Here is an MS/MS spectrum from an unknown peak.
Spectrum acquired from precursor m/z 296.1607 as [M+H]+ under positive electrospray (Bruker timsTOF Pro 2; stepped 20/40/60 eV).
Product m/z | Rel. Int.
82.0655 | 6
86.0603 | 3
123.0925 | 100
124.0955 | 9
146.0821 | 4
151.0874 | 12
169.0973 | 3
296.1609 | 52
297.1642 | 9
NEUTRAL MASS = 295.1532
PRECURSOR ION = C14H22N3O4+
FRAGMENTS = 151.0874 C8H11N2O+, 123.0925 C7H11N2+, 82.0655 C5H8N+
FORMULA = C14H21N3O4
RDBE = 6
GROUPS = carboxylic acid, amide, morpholine, pyrazole
SMILES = Cc1nn(C)c(C)c1CC(=O)N1CCOCC1CC(=O)O
NAME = 2-{4-[2-(1,3,5-trimethyl-1H-pyrazol-4-yl)acetyl]morpholin-3-yl}acetic acid
